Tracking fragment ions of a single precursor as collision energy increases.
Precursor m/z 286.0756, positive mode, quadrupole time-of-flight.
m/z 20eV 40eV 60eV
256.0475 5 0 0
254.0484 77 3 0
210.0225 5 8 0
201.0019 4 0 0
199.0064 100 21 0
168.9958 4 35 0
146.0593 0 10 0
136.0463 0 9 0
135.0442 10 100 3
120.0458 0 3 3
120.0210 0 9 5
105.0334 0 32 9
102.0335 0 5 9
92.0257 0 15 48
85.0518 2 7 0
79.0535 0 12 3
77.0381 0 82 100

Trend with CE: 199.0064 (C8H7O4S+) dominant early, 77.0381 (C6H5+) dominant late.
{"adduct": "[M+H]+", "fragments": "254.0484 C11H12NO4S+; 199.0064 C8H7O4S+; 168.9958 C7H5O3S+; 135.0442 C8H7O2+; 105.0334 C7H5O+; 92.0257 C6H4O+; 79.0535 C6H7+; 77.0381 C6H5+", "formula": "C12H15NO5S", "smiles": "COC(=O)c1ccccc1S(=O)(=O)N1CCOCC1"}
